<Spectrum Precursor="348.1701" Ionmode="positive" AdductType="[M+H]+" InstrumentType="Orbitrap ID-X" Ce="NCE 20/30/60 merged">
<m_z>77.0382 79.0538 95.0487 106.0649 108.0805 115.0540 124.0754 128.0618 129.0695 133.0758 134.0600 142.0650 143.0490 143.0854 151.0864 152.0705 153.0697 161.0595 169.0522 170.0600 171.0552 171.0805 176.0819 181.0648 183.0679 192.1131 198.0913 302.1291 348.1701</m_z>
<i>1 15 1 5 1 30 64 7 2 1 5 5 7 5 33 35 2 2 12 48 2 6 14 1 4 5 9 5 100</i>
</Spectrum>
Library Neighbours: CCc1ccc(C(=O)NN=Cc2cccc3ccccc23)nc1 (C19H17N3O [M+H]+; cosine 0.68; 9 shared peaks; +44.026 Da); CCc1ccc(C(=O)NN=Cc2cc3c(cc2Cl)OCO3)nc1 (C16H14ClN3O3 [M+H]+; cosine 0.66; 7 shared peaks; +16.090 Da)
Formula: C21H21N3O2
Precursor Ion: C21H22N3O2+
Smiles: c1ccc2c(C=NNC(=O)c3ccc(CC)cn3)c(OCC)ccc2c1
